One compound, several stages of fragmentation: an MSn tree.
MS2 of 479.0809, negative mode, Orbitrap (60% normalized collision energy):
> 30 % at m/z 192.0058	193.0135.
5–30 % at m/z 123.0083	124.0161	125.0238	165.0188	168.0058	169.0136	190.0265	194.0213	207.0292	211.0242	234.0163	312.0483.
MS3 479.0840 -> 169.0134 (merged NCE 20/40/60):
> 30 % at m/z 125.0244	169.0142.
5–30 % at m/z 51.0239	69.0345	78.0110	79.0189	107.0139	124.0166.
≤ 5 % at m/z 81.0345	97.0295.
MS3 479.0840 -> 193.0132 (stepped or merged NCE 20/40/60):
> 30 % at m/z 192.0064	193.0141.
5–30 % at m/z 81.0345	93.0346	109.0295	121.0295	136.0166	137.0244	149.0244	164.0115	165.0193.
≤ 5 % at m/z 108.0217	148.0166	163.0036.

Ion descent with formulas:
C21H19O13- -(C14H14O8)-> C7H5O5-
C21H19O13- -(C12H14O8)-> C9H5O5-
1. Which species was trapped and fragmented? [M-H]-
2. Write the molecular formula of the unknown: C21H20O13
3. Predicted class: Benzenoids > Benzene and substituted derivatives
4. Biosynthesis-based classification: Shikimates and Phenylpropanoids; Coumarins
5. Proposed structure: Oc1c(O)cc(C(=O)OCC2OC3c4c(cc(O)c(OC)c4O)C(=O)OC3C(O)C2O)cc1O
6. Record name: 11-o-Galloylbergenin
